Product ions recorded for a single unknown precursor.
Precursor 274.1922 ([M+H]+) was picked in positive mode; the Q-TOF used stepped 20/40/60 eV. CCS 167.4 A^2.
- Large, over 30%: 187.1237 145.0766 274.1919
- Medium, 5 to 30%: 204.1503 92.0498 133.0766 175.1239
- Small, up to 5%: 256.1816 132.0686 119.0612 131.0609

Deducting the [M+H]+ adduct from the precursor gives 274.1922 - 1.0073 = 273.1849 Da.
Only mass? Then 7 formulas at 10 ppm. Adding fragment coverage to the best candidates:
C16H23N3O +3.0 ppm, 100%
C11H23F4N3 +7.7 ppm, 0%
C9H20FN9 +8.6 ppm, 59%
The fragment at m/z 256.1816 argues against C9H20FN9, since only C16H23N3O gives a fit, namely C16H22N3+.
Most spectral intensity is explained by C16H23N3O; it sits at +3.0 ppm with RDBE 7.
Breaking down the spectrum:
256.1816 C16H22N3+, loss of water (H2O)
204.1503 C12H18N3+, loss of C4H6O
187.1237 C12H15N2+, loss of C4H9NO
175.1239 C11H15N2+, loss of C5H9NO
145.0766 C9H9N2+, loss of C7H15NO
133.0766 C8H9N2+, loss of C8H15NO
Explained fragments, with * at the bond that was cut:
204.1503 *NCCc1nc2ccccc2n1CCC
187.1237 *CCc1nc2ccccc2n1CCC
175.1239 *Cc1nc2ccccc2n1CCC
The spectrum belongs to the C16H23N3O compound c1ccc2c(c1)nc(CCNC(=O)CCC)n2CCC.
